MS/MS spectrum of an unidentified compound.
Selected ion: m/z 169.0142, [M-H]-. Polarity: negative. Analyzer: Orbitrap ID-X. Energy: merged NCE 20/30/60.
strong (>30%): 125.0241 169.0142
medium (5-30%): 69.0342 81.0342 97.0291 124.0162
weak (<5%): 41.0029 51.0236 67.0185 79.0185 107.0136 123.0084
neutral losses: CO2 (carbon dioxide) to 125.0241
formula: C7H6O5
smiles: O=C(O)c1cc(O)c(O)c(O)c1
name: Gallic acid
